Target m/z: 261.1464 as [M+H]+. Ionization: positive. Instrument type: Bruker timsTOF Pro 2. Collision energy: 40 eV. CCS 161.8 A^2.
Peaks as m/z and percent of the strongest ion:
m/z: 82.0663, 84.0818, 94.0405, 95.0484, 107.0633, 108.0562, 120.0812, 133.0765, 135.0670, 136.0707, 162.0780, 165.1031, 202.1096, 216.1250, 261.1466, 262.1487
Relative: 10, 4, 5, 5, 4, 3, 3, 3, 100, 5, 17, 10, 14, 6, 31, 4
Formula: C12H16N6O
Name: (3S,4S)-4-methyl-1-{2-methyl-[1,2,4]triazolo[1,5-b]pyridazin-6-yl}pyrrolidine-3-carboxamide
Smiles: n1c(C)nc2ccc(N3CC(C)C(C(N)=O)C3)nn12
